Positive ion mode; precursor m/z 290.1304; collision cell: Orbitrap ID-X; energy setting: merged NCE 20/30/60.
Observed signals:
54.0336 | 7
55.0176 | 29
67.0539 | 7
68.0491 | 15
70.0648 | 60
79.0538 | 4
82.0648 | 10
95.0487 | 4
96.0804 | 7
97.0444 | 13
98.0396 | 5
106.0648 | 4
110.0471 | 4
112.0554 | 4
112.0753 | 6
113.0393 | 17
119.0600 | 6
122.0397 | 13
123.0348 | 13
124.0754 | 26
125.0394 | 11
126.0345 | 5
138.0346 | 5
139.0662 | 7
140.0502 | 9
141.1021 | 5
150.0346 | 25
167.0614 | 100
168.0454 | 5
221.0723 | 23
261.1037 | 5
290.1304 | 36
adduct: [M+H]+
formula: C15H16FN3O2
smiles: c1(F)ccc(OCc2noc(C3CC34CCNC4)n2)cc1
